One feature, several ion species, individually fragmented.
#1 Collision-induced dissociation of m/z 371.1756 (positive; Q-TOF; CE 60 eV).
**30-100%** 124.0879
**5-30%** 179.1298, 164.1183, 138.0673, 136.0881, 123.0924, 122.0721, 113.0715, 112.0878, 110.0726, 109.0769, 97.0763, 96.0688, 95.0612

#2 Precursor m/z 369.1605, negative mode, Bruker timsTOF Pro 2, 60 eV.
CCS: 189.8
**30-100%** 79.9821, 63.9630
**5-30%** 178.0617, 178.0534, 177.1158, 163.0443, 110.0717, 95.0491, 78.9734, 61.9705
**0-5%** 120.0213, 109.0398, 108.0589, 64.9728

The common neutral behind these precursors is 370.1683 from 371.1756 as [M+H]+; 370.1678 from 369.1605 as [M-H]-.
{"formula": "C16H26N4O4S", "fragments": "from the [M+H]+ precursor, 164.1183 C9H14N3+; 136.0881 C7H10N3+; 124.0879 C6H10N3+; 123.0924 C7H11N2+; 122.0721 C6H8N3+", "smiles": "Cc1cc(N2CCCC(NS(=O)(=O)CC3CCOCC3)C2=O)n(C)n1"}
